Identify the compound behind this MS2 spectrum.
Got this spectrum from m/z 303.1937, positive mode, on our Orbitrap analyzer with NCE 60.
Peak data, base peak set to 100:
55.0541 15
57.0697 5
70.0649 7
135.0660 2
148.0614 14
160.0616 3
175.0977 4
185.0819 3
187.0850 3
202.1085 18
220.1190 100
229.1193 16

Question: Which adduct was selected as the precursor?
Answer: [M+H]+
Question: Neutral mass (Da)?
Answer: 302.1855
Question: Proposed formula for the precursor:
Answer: C15H23N6O+
Question: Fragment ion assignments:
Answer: 229.1193 C11H13N6+; 220.1190 C10H14N5O+; 202.1085 C10H12N5+
Question: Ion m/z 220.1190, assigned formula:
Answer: C10H14N5O+
Question: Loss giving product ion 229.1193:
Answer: C4H10O
Question: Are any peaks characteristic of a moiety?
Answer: 70.0649 = pyrrolinium (proline/pyrrolidine immonium), 57.0697 = butyl cation
Question: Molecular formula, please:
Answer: C15H22N6O
Question: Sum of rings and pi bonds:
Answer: 8
Question: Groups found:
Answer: amide; pyrrolidine; pyrazole; pyrimidine
Question: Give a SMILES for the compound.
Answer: CC(C)CNC(=O)c1nc(N2CCCC2)c2cnn(C)c2n1
